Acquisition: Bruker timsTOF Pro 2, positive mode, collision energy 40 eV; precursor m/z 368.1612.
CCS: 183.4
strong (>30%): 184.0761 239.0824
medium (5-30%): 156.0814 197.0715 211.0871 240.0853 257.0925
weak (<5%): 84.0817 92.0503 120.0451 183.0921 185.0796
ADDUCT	[M+H]+
PRECURSOR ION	C20H22N3O4+
FORMULA	C20H21N3O4
GROUPS	carboxylic acid; amide; benzene ring; pyridine; piperidine
SMILES	O=C(Cc1cccnc1)Nc1cccc(C(=O)N2CCCCC2C(=O)O)c1
NAME	1-{3-[2-(pyridin-3-yl)acetamido]benzoyl}piperidine-2-carboxylic acid
